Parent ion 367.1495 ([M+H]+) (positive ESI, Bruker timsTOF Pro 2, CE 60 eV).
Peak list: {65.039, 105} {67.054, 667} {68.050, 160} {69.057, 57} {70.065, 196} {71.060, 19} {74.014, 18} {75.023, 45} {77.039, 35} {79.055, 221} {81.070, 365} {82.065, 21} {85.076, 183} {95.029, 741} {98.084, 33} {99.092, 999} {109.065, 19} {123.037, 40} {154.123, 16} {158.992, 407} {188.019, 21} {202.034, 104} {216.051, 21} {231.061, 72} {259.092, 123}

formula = C18H23FN2O3S
smiles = O=C(CC1C=CCC1)N1CCCN(S(=O)(=O)c2ccc(F)cc2)CC1
name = 2-(cyclopent-2-en-1-yl)-1-[4-(4-fluorobenzenesulfonyl)-1,4-diazepan-1-yl]ethan-1-one
